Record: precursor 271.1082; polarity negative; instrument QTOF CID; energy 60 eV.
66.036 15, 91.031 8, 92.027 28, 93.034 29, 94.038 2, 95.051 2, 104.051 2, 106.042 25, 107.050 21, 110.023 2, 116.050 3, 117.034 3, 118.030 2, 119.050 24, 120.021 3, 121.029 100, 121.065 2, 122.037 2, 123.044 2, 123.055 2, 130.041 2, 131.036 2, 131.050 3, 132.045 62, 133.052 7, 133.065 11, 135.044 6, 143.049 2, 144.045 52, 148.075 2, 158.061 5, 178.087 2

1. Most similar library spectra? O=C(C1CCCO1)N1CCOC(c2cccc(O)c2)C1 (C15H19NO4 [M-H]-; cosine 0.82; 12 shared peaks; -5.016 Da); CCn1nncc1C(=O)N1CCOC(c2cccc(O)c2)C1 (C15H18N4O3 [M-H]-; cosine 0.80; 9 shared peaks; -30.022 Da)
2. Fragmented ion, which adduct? [M-H]-
3. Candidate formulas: C13H18F2N2S (-1.5 ppm), C15H16N2O3 (-2.3 ppm), C9H21ClN2O5 (+5.8 ppm), C7H17FN4O6 (+8.3 ppm); 26 CHNOPSFCl formulas within 10 ppm
4. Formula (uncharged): C15H16N2O3
5. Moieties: amide, phenol, benzene ring, morpholine
6. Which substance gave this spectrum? 3-[4-(1H-pyrrole-2-carbonyl)morpholin-2-yl]phenol
7. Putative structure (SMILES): c1c(O)cccc1C1CN(C(=O)c2ccc[nH]2)CCO1
